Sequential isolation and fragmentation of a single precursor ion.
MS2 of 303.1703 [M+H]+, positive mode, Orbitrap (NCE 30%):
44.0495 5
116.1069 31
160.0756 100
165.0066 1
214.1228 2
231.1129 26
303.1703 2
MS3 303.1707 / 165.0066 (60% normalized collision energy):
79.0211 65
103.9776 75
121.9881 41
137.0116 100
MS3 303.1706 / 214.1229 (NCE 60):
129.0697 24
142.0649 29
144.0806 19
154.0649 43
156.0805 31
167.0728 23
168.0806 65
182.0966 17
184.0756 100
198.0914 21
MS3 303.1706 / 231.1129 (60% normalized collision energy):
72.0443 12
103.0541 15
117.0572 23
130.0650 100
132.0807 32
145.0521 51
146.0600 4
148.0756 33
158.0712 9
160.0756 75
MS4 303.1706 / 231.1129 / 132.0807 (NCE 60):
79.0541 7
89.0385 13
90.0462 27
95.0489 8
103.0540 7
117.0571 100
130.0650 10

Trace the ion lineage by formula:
C17H23N2O3+, minus C4H8O gives C13H15N2O2+, minus C4H5NO2 gives C9H10N+
Formula: C17H22N2O3
Smiles: COc1cccc2[nH]cc(CC(=O)N3CCOCC3(C)C)c12
